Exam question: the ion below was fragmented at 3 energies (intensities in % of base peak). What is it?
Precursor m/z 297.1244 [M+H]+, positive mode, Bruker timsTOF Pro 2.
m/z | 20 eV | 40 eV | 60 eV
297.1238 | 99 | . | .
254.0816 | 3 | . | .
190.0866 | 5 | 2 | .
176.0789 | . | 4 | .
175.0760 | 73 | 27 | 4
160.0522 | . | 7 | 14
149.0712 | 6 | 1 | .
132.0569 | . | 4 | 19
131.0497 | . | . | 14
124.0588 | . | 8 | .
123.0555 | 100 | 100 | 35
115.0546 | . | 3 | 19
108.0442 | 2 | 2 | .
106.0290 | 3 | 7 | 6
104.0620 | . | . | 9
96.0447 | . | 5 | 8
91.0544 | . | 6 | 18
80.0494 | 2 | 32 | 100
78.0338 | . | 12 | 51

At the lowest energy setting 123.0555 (C6H7N2O+) is the base peak; at the highest, 80.0494 (C5H6N+) is.
- Annotate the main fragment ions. 175.0760 C11H11O2+; 160.0522 C10H8O2+; 132.0569 C9H8O+; 131.0497 C9H7O+; 123.0555 C6H7N2O+; 115.0546 C9H7+; 91.0544 C7H7+; 80.0494 C5H6N+
- Formula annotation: C17H16N2O3
- Top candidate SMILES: COc1cccc2cc(C(C)NC(=O)c3cccnc3)oc12
